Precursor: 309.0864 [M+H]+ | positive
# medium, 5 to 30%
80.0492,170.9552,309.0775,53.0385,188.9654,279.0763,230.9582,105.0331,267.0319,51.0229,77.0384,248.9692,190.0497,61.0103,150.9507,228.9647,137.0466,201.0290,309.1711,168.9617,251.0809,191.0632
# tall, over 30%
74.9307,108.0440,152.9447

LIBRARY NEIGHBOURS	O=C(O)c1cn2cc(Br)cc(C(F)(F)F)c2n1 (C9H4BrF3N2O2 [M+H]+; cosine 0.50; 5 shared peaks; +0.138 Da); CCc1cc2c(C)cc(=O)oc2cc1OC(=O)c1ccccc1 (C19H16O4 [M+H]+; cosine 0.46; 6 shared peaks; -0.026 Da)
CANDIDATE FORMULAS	C12H13ClN6O2 (+0.9 ppm), C17H12N2O4 (-1.9 ppm), C9H17Cl2F3N4 (+2.9 ppm), C10H12N8O2S (-4.1 ppm); 31 CHNOPSFCl formulas within 5 ppm
FORMULA	C17H12N2O4
PRECURSOR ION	C17H13N2O4+
FRAGMENTS	279.0763 C16H11N2O3+, 108.0440 C6H6NO+, 80.0492 C5H6N+
NEUTRAL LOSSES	CH2O (formaldehyde) to 279.0763
SMILES	O=C(Nc1ccc2c(c1)OCO2)c1cc(-c2ccccc2)on1
INSTRUMENT	Orbitrap ID-X, MSn scans merged into one pseudo-MS2
COLLISION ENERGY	NCE 20/30/40/60 merged
